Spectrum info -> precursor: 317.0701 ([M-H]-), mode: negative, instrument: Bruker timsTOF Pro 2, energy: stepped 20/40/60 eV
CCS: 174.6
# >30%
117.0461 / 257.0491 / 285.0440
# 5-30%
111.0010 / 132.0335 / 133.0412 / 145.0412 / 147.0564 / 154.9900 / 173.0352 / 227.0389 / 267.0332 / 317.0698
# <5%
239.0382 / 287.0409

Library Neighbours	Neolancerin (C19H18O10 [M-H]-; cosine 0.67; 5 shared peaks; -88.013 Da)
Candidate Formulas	C16H15ClN2O3 (+0.8 ppm), C15H15N2O4P (+1.4 ppm), C22H10N2O (-6.1 ppm), C9H9F3N8O2 (-8.4 ppm), C7H16F2N6O2S2 (+9.3 ppm); 76 CHNOPSFCl formulas within 10 ppm
Formula	C16H15ClN2O3
Fragments	285.0440 C15H10ClN2O2-; 257.0491 C14H10ClN2O-; 147.0564 C8H7N2O-; 145.0412 C8H5N2O-; 133.0412 C7H5N2O-; 132.0335 C7H4N2O-; 117.0461 C7H5N2-; 111.0010 C6H4Cl-
Neutral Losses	CH4O (methanol) to 285.0440
Rdbe	10
Smiles	c1cc(Cl)ccc1C(=O)Nc1ccccc1NCC(=O)OC
